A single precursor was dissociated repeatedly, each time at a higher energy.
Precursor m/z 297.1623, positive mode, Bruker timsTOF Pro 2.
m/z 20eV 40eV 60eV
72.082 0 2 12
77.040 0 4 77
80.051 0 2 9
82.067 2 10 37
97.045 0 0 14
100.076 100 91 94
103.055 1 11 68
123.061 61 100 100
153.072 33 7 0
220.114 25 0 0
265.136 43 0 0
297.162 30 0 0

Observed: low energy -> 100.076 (C5H10NO+) base peak; high energy -> 123.061 (C8H8F+) base peak.
{"adduct": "[M+H]+", "fragments": "265.136 C14H18FN2O2+, 220.114 C13H15FNO+, 153.072 C9H10FO+, 123.061 C8H8F+, 103.055 C8H7+, 100.076 C5H10NO+, 97.045 C6H6F+, 82.067 C5H8N+", "formula": "C15H21FN2O3", "smiles": "COCc1cc(CNC(=O)C2NCCOC2C)ccc1F"}
